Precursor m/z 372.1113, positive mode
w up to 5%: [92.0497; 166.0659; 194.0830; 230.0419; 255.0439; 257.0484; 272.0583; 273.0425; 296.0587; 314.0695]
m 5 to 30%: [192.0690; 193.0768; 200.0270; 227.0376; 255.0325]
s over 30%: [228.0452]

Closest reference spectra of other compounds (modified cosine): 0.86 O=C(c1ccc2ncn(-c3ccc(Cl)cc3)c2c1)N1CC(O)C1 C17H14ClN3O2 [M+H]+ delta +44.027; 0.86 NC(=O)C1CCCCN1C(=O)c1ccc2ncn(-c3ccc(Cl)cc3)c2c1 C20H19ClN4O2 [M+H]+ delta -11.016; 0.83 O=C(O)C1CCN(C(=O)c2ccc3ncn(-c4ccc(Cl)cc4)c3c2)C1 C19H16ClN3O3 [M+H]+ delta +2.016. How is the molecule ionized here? [M+H]+. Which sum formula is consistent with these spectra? C19H18ClN3O3. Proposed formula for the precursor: C19H19ClN3O3+. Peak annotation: 227.0376 C13H8ClN2+; 193.0768 C13H9N2+; 192.0690 C13H8N2+. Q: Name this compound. (3R,5S)-1-[1-(4-chlorophenyl)-1H-1,3-benzodiazole-6-carbonyl]-5-(hydroxymethyl)pyrrolidin-3-ol. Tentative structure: O=C(c1ccc2ncn(-c3ccc(Cl)cc3)c2c1)N1CC(O)CC1CO. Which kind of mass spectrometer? Bruker timsTOF Pro 2. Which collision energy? 60 eV. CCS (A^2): 194.3.
